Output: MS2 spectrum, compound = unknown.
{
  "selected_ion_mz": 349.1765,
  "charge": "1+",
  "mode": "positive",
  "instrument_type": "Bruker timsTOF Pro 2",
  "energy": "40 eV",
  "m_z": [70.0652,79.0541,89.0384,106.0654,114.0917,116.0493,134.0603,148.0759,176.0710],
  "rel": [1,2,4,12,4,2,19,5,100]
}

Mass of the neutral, [M+H]+ basis: 349.1765 - 1.0073 = 348.1692 Da
formula_candidates=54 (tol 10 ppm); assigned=C18H24N2O5; error=+2.0 ppm; rdbe=8
Subformula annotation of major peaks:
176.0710 C10H10NO2+, loss of C8H15NO3
148.0759 C9H10NO+, loss of C9H15NO4
134.0603 C8H8NO+, loss of C10H17NO4
114.0917 C6H12NO+, loss of C12H13NO4
106.0654 C7H8N+, loss of C11H17NO5
89.0384 C7H5+, loss of C11H20N2O5
Substructures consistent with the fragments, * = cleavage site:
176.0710 *C(=O)c1ccc(CNC(C)=O)cc1
148.0759 *c1ccc(CNC(C)=O)cc1
114.0917 *CN(*)CC1CCCO1
106.0654 *NCc1ccc(*)cc1
Formula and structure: C18H24N2O5; OC(=O)CCN(CC1CCCO1)C(=O)c1ccc(CNC(C)=O)cc1
